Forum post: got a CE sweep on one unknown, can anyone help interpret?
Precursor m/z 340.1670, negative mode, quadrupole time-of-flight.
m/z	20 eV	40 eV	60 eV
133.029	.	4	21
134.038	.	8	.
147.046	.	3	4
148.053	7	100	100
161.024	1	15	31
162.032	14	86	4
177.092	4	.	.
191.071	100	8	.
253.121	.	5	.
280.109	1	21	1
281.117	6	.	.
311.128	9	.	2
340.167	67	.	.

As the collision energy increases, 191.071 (C11H11O3-) gives way to 148.053 (C7H6N3O-) as the dominant ion.
adduct: [M-H]-
fragments: 280.109 C16H14N3O2-, 191.071 C11H11O3-, 148.053 C7H6N3O-, 133.029 C8H5O2-
formula: C19H23N3O3
smiles: c1(OCC)ccc2c(c1)CC(C(=O)Nc1cn(C)nc1C1CC1)CO2
